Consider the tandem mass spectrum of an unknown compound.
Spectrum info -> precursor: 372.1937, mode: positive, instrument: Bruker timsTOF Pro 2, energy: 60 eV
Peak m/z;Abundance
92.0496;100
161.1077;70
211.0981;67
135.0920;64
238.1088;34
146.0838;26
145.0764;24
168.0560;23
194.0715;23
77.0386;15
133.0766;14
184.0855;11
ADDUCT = [M+H]+
FORMULA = C21H21N7
SMILES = Cc1ccnc(N2CCN(c3ncnc4c3cnn4-c3ccccc3)CC2)c1
NAME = 1-(4-methylpyridin-2-yl)-4-{1-phenyl-1H-pyrazolo[3,4-d]pyrimidin-4-yl}piperazine
